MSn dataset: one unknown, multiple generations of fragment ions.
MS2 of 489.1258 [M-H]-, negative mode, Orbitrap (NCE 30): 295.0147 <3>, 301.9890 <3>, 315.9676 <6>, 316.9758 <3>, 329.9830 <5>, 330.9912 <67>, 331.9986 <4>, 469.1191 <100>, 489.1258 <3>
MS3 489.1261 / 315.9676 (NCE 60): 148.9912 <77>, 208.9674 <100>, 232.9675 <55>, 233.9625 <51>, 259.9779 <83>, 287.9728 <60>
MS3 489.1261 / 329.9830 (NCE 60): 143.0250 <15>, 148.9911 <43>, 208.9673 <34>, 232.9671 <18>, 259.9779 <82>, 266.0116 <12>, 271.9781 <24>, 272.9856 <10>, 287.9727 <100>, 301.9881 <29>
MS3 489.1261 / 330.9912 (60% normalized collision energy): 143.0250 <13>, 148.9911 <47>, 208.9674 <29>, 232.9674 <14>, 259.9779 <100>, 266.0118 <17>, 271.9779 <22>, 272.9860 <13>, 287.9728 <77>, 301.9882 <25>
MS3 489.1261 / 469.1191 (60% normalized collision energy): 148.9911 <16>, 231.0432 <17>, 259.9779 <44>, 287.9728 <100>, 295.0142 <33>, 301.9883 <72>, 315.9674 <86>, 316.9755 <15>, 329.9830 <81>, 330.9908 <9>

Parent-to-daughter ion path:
C24H24Cl2FN4O2-, minus C10H20FN gives C14H4Cl2N3O2-
C24H24Cl2FN4O2-, minus C9H18FN gives C15H6Cl2N3O2-
C24H24Cl2FN4O2-, minus C9H17FN gives C15H7Cl2N3O2-
C24H24Cl2FN4O2-, minus FH gives C24H23Cl2N4O2-
Question: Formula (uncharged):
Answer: C24H25Cl2FN4O2
Question: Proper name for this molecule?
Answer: Tesevatinib
Question: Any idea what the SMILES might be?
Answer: c1(OC)cc2c(Nc3ccc(Cl)c(Cl)c3F)ncnc2cc1OCC1CC2CN(C)CC2C1
